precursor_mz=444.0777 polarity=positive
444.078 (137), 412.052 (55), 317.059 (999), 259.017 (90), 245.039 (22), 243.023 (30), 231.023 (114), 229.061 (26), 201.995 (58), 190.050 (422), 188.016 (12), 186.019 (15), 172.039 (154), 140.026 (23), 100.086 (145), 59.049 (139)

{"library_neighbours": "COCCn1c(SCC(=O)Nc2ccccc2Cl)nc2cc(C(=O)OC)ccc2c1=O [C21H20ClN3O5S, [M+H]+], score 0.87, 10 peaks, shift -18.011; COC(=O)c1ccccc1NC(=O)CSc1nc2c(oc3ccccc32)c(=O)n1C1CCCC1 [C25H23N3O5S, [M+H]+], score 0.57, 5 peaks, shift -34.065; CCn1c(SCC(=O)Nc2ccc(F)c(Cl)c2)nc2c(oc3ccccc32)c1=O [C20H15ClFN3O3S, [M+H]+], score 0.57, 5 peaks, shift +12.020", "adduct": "[M+H]+", "candidate_formulas": "C21H18ClN3O4S (-0.5 ppm), C13H20Cl2FN7O3S (-1.2 ppm), C22H10F5N3O2 (+2.5 ppm), C16H12F3N5O7 (+3.5 ppm), C25H15FNO4P (-4.2 ppm); 161 CHNOPSFCl formulas within 5 ppm", "formula": "C21H18ClN3O4S", "fragments": "412.052 C20H15ClN3O3S+; 317.059 C15H13N2O4S+; 259.017 C12H7N2O3S+; 243.023 C12H7N2O2S+; 231.023 C11H7N2O2S+; 201.995 C10H4NO2S+; 59.049 C3H7O+", "neutral_losses": "CH4O (methanol) to 412.052", "groups": "amide, methoxy, thioether, benzene ring, furan, pyrimidine, aryl chloride", "smiles": "COCCn1c(SCC(=O)Nc2ccccc2Cl)nc2c(oc3ccccc32)c1=O", "instrument": "Orbitrap ID-X", "collision_energy": "NCE 15/20/60 merged"}
